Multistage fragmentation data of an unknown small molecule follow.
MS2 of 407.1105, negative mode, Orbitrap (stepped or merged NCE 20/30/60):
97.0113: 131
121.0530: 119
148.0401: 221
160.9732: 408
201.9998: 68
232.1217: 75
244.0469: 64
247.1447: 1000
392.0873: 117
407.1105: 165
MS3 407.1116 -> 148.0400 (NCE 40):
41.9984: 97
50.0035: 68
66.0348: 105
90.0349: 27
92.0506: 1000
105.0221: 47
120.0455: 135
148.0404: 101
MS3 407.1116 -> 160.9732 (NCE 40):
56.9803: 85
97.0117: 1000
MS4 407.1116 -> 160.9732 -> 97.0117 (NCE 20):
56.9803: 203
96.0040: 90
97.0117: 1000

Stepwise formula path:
C19H23N2O4S2- -(C11H17NO2S2)-> C8H6NO2-
C19H23N2O4S2- -(C14H18N2O2)-> C5H5O2S2- -(O2S)-> C5H5S-
{"adduct": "[M-H]-", "formula": "C19H24N2O4S2", "smiles": "COc1ccc(NC(=O)C2CCCN(S(=O)(=O)c3ccc(C)s3)C2)cc1C"}
